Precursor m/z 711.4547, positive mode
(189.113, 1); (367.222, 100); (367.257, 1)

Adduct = [2M+Na]+
Neutral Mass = 344.2325
Formula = C18H28N6O
Smiles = C(C)c1nn(C)c(CC)c1CC(=O)N1CCCCC1c1n[nH]c(C)n1
Name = 2-(3,5-diethyl-1-methyl-1H-pyrazol-4-yl)-1-[2-(5-methyl-1H-1,2,4-triazol-3-yl)piperidin-1-yl]ethan-1-one
Instrument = Bruker timsTOF Pro 2
Collision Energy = 60 eV
Ccs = 261.9
